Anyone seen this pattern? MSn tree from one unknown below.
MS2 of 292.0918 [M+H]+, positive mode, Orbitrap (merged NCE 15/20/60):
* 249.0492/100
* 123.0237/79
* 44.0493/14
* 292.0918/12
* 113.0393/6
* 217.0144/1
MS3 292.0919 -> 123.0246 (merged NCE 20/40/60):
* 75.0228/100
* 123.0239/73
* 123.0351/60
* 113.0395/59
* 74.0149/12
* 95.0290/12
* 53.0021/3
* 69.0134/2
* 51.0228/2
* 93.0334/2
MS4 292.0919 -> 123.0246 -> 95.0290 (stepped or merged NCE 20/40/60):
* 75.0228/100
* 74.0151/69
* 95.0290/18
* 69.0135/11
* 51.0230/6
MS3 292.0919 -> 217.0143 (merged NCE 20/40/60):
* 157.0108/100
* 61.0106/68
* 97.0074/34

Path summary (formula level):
C14H15FN3OS+ -(C7H11N3S)-> C7H4FO+ -(CO)-> C6H4F+
Q: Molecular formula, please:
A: C14H14FN3OS
Q: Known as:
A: 3-FLUORO-N-{5-METHYL-4H,5H,6H,7H-[1,3]THIAZOLO[5,4-C]PYRIDIN-2-YL}BENZAMIDE
Q: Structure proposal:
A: CN1CCc2nc(NC(=O)c3cccc(F)c3)sc2C1
